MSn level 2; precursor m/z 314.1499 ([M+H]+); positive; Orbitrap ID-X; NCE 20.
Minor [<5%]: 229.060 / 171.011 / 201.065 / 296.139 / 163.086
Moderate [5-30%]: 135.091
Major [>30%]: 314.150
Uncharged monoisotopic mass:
313.1426
What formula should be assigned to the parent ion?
C17H20N3O3+
Top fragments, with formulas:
296.139 C17H18N3O2+; 135.091 C8H11N2+
Label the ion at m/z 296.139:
C17H18N3O2+
Neutral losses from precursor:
H2O (water) to 296.139
Identify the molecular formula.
C17H19N3O3
Equivalents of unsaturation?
10
functional_groups:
carboxylic acid, amide, benzene ring, imidazole
Structure, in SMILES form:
c1cc(CNC(=O)Cc2cn3c(n2)CCCC3)ccc1C(=O)O
